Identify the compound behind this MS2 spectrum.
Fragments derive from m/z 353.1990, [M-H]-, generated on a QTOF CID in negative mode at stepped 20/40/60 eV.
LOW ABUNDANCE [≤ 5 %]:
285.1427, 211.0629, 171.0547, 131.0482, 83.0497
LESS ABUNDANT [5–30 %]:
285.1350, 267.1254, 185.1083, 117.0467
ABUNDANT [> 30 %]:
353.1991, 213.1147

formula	C20H26N4O2
smiles	CC(OC1CCCC1)C(=O)Nc1ccc(-c2nnc3n2CCCC3)cc1
name	2-(cyclopentyloxy)-N-(4-{5H,6H,7H,8H-[1,2,4]triazolo[4,3-a]pyridin-3-yl}phenyl)propanamide
